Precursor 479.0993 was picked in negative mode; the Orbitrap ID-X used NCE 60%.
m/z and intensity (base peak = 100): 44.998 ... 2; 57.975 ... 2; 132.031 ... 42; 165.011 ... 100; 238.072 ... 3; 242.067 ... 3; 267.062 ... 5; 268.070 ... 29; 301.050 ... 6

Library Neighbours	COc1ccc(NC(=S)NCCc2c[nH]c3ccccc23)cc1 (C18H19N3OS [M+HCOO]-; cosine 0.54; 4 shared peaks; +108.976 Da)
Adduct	[M+HCOO]-
Candidate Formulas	C16H26Cl2F2N2O3S (+0.4 ppm), C17H18N6O6S (+0.6 ppm), C10H22ClF3N4O9 (-3.8 ppm), C17H27Cl2F2O4P (+4.4 ppm), C11H20ClF5N4O6 (+4.5 ppm); 145 CHNOPSFCl formulas within 5 ppm
Formula	C17H18N6O6S
Fragments	132.031 C5H2N5-
Name	NBTGR
Smiles	OC1C(CO)OC(n2cnc3c(SCc4ccc([N+](=O)[O-])cc4)nc(N)nc32)C1O
